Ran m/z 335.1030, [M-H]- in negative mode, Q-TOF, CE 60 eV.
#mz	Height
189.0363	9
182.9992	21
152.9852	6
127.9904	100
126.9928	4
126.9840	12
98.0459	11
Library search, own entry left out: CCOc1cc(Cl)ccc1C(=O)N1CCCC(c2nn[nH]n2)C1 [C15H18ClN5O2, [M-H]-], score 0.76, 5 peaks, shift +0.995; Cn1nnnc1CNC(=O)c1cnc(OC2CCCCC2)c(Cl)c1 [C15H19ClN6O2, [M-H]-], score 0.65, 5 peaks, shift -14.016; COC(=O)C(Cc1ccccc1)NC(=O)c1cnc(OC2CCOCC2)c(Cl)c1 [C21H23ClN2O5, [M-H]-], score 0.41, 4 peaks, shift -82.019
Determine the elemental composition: C14H17ClN6O2
Main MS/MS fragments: 152.9852 C6H2ClN2O-, 127.9904 C5H3ClNO-, 98.0459 C2H4N5-
Which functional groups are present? amide; pyridine; aryl chloride
Name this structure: 5-chloro-6-(cyclohexyloxy)-N-[(1H-1,2,3,4-tetrazol-5-yl)methyl]pyridine-3-carboxamide
What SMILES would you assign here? O=C(NCc1nnn[nH]1)c1cnc(OC2CCCCC2)c(Cl)c1
